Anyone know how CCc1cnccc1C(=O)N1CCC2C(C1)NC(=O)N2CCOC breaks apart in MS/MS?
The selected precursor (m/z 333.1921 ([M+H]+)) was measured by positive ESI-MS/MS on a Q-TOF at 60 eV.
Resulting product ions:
77.040 19 C6H5+
78.035 26 C5H4N+
79.055 13
80.050 6 C5H6N+
92.051 3 C6H6N+
93.058 13 C6H7N+
106.066 100 C7H8N+
107.050 3 C7H7O+
108.082 14 C7H10N+
116.050 10 C8H6N+
122.097 5 C8H12N+
133.053 5
134.061 49 C8H8NO+
CCS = 178.5
